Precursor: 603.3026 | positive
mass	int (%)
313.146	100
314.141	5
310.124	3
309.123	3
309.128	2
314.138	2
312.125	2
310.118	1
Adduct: [2M+Na]+
Formula: C12H20F2N4O2
Rdbe: 4
Instrument: Bruker timsTOF Pro 2
Collision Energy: 20 eV
Ccs: 246.4
